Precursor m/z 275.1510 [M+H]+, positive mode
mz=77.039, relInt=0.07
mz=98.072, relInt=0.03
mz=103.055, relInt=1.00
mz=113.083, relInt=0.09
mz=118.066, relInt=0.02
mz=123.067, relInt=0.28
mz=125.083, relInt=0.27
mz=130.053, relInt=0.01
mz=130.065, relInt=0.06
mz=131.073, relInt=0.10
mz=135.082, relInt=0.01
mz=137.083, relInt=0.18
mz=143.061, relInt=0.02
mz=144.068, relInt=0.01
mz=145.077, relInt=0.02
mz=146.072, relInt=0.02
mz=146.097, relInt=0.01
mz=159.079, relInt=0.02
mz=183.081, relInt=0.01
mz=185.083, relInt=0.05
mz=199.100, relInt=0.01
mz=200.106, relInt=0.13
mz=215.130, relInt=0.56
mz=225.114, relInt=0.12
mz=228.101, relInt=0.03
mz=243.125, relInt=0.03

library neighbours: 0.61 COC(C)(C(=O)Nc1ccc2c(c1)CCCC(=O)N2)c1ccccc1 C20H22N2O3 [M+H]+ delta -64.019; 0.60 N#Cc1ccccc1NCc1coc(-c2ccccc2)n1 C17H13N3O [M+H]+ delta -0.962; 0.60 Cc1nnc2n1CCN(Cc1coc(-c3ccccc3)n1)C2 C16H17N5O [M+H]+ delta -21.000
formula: C14H18N4O2
rdbe: 8
smiles: COC(C)(C(=O)Nc1nc(C)n(C)n1)c1ccccc1
instrument: Bruker timsTOF Pro 2
collision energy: 40 eV
ccs: 168.9
